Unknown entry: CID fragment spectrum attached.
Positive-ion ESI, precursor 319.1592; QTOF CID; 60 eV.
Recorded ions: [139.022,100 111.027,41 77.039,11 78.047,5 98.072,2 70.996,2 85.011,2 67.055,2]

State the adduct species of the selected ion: [M+H]+
Molecular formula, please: C16H22N4OS
Tentative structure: Cc1nc(C)n(C2CCCN(C(=O)c3cc(C)sc3C)C2)n1
What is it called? 3-(3,5-dimethyl-1H-1,2,4-triazol-1-yl)-1-(2,5-dimethylthiophene-3-carbonyl)piperidine
